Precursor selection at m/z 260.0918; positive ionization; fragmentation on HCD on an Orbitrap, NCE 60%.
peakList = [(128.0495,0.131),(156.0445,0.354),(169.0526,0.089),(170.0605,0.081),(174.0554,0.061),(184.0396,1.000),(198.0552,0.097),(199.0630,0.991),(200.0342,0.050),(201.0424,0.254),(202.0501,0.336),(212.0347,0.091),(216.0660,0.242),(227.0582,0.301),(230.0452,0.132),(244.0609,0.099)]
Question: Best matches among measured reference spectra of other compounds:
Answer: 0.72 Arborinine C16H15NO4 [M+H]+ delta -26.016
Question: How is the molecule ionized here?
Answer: [M+H]+
Question: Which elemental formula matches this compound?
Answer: C14H13NO4
Question: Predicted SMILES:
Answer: c1(OC)c(OC)ccc2c(OC)c3ccoc3nc12
Question: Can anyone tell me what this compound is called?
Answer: Skimmianine
Question: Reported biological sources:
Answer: Ruta graveolens, Haplophyllum acutifolium, Glycosmis pentaphylla, Zanthoxylum simulans and 116 more
